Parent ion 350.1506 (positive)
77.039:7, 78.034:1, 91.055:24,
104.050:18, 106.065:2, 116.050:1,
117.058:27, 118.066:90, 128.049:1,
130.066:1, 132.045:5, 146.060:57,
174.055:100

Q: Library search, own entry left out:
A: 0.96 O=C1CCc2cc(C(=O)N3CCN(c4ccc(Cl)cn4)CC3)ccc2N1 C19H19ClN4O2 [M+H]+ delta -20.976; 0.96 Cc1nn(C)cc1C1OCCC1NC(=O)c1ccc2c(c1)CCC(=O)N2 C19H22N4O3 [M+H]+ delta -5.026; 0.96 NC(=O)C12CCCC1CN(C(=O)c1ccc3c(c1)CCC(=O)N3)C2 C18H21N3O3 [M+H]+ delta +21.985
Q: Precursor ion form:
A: [M+H]+
Q: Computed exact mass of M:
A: 349.1426
Q: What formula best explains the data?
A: C20H19N3O3
Q: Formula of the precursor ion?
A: C20H20N3O3+
Q: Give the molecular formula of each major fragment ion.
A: 174.055 C10H8NO2+, 146.060 C9H8NO+, 132.045 C8H6NO+, 118.066 C8H8N+, 117.058 C8H7N+, 104.050 C7H6N+, 91.055 C7H7+, 77.039 C6H5+
Q: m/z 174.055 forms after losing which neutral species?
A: C10H12N2O
Q: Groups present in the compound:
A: amide; lactam; benzene ring
Q: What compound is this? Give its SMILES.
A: O=C1CCc2cc(C(=O)Nc3ccc(N4CCCC4=O)cc3)ccc2N1
Q: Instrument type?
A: Bruker timsTOF Pro 2
Q: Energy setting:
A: 60 eV
Q: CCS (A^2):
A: 196.0
